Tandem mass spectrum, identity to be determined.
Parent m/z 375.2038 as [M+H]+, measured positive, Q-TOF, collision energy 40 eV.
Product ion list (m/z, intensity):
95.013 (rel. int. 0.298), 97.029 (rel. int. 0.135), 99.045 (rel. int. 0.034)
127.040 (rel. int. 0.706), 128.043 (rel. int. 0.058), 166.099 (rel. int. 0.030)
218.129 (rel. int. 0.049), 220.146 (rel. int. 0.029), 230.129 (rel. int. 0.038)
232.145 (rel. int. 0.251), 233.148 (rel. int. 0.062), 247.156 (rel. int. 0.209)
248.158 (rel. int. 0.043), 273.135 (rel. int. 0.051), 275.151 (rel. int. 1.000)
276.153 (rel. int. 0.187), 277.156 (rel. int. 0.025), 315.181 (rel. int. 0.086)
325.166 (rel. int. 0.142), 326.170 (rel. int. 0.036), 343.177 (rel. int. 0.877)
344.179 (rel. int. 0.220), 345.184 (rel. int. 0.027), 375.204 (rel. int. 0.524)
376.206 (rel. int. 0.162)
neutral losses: CH4O (methanol) to 343.177
formula: C19H26N4O4
smiles: C1COCCN1c1ccnc(C2CCN(C(=O)C3(C(=O)OC)CC3)CC2)n1
